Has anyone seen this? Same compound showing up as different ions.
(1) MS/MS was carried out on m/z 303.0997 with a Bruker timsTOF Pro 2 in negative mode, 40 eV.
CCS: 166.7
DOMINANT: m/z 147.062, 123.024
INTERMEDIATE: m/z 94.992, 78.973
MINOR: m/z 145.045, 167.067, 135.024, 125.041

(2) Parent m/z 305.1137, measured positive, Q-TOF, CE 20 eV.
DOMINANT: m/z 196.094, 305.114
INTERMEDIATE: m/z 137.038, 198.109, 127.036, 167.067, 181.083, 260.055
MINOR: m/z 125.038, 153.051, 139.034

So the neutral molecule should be 304.1070 from 303.0997 as [M-H]-, 304.1064 from 305.1137 as [M+H]+.
What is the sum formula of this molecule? C13H18F2N2O2S
Note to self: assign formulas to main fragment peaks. from the [M-H]- precursor, 123.024 C2H7N2O2S-, 94.992 H3N2O2S-, 78.973 HNO2S-
Structure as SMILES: CCNS(=O)(=O)N1CCCC(c2cc(F)ccc2F)C1
